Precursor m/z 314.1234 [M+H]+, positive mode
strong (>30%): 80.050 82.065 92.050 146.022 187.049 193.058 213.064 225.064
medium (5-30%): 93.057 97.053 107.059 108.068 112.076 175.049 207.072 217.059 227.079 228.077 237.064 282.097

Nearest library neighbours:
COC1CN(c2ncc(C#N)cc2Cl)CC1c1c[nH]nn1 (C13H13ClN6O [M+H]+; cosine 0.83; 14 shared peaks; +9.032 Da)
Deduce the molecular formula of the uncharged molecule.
C13H14F3N5O
Annotated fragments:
227.079 C11H10F3N2+; 225.064 C11H8F3N2+; 213.064 C10H8F3N2+; 207.072 C11H9F2N2+; 187.049 C8H6F3N2+; 146.022 C6H3F3N+; 82.065 C5H8N+; 80.050 C5H6N+
Which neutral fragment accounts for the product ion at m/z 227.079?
C2H5N3O
Predicted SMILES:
COC1CN(c2cccc(C(F)(F)F)n2)CC1c1c[nH]nn1
Instrument:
Bruker timsTOF Pro 2
Which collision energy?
40 eV
Collision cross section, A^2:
166.0
